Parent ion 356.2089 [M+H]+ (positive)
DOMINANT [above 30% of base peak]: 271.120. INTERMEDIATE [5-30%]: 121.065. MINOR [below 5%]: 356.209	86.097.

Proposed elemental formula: C19H25N5O2
Major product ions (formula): 271.120 C14H15N4O2+; 121.065 C8H9O+
Proposed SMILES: COc1ccc(C(CNC(=O)c2nccnc2N)N2CCCCC2)cc1
Instrument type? Bruker timsTOF Pro 2
Which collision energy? 20 eV
Collision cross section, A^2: 186.0
